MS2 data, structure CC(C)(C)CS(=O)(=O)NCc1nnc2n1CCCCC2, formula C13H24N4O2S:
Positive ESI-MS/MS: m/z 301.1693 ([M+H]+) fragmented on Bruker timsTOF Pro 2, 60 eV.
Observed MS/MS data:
82.040  6, 83.048  17, 94.065  4, 96.056  70, 96.081  21, 108.056  6, 110.059  14, 110.072  7, 111.067  6, 122.072  7, 123.068  70, 134.072  6, 136.087  6, 137.083  14, 138.104  100, 150.104  60, 151.099  4, 165.115  17, 167.130  7, 195.071  5
